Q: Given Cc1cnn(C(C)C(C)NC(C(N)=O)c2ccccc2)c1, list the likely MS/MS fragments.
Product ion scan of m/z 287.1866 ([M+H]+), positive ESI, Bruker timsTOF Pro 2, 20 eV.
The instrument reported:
100.076;179
106.066;277 [C7H8N+]
134.061;190 [C8H8NO+]
160.113;530 [C11H14N+]
188.108;143 [C12H14NO+]
205.134;1000 [C12H17N2O+]
242.166;526 [C15H20N3+]
287.186;466 [C16H23N4O+]
CCS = 166.4
